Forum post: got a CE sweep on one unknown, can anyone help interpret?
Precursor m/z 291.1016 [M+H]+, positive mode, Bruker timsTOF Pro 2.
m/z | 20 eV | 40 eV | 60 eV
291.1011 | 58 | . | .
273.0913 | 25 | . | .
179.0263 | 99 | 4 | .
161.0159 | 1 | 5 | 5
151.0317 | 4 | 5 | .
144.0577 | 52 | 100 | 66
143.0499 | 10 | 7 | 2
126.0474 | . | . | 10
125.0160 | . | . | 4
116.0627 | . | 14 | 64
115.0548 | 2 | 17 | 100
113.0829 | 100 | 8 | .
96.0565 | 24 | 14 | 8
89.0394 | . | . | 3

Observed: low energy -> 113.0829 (C4H9N4+) base peak; high energy -> 115.0548 (C9H7+) base peak.
1. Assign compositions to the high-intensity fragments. 273.0913 C14H14ClN4+, 179.0263 C10H8ClO+, 116.0627 C9H8+, 115.0548 C9H7+, 113.0829 C4H9N4+, 96.0565 C4H6N3+
2. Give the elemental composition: C14H15ClN4O
3. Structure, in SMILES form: Cc1nc(CNC(=O)C2CC2c2ccc(Cl)cc2)n[nH]1
